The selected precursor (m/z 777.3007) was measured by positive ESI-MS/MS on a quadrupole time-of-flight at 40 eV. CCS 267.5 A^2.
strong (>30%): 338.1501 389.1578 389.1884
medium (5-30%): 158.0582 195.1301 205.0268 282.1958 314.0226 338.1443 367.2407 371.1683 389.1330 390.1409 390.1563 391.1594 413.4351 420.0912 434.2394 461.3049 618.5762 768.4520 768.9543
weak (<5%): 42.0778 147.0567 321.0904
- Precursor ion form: [2M+H]+
- Write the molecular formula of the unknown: C20H24N2O4S
- Give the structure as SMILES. CS(=O)(=O)c1cccc(Oc2ncccc2CNC2COC3(CCC3)C2)c1
